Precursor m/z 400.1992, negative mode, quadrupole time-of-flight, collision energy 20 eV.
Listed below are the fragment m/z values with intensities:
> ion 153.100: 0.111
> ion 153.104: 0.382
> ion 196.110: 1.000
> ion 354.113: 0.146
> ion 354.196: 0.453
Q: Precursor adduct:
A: [M+HCOO]-
Q: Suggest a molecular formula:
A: C19H25N5O2
Q: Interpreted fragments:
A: 354.196 C19H24N5O2-, 196.110 C9H14N3O2-, 153.104 C8H13N2O-
Q: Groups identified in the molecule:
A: amide; urea; benzene ring; pyrazole
Q: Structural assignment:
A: Cn1nc(CCNC(=O)N2CC(NC(=O)C3CCC3)C2)c2ccccc21
